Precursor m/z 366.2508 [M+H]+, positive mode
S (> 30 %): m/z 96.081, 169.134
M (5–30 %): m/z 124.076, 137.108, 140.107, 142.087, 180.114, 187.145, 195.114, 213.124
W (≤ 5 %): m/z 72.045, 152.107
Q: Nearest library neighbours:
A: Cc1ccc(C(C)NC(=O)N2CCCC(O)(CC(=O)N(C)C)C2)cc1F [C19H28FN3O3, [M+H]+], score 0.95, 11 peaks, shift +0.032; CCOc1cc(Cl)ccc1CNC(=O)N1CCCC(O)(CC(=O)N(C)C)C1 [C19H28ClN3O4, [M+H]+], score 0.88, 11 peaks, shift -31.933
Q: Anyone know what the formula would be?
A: C18H31N5O3
Q: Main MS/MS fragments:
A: 187.145 C9H19N2O2+, 169.134 C9H17N2O+, 140.107 C8H14NO+, 137.108 C8H13N2+, 96.081 C6H10N+
Q: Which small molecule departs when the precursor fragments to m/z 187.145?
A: C9H13N3O
Q: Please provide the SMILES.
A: Cc1nn(C)c(C)c1CCNC(=O)N1CCCC(O)(CC(=O)N(C)C)C1
Q: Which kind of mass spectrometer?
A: Bruker timsTOF Pro 2
Q: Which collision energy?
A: 40 eV
Q: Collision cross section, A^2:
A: 178.8
